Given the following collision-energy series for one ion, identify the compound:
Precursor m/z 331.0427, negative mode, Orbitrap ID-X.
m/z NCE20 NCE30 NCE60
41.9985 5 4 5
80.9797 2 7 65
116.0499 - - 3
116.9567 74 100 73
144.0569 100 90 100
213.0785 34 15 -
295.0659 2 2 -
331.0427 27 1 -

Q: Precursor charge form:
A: [M-H]-
Q: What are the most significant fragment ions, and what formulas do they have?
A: 213.0785 C11H9N4O-; 144.0569 C8H6N3-; 116.9567 C4H2ClS-; 80.9797 C4HS-
Q: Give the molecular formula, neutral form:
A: C15H13ClN4OS
Q: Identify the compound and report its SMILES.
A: n1ccc(-c2ccn(CCNC(=O)c3ccc(Cl)s3)n2)cc1
